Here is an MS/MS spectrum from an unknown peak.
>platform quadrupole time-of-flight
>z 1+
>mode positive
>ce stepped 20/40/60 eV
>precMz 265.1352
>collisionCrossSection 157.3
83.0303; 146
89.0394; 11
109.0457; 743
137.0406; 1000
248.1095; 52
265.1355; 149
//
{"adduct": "[M+H]+", "neutral_mass": "264.1274", "precursor_ion": "C14H18FN2O2+", "fragments": "248.1095 C14H15FNO2+, 137.0406 C8H6FO+, 109.0457 C7H6F+", "neutral_losses": "H3N (ammonia) to 248.1095", "diagnostic_ions": "109.0457 = fluorobenzyl", "formula": "C14H17FN2O2", "rdbe": "7", "groups": "amide, benzene ring, pyrrolidine, aryl fluoride", "name": "(3S,4S)-1-(5-fluoro-2-methylbenzoyl)-4-methylpyrrolidine-3-carboxamide", "smiles": "Cc1ccc(F)cc1C(=O)N1CC(C)C(C(N)=O)C1"}
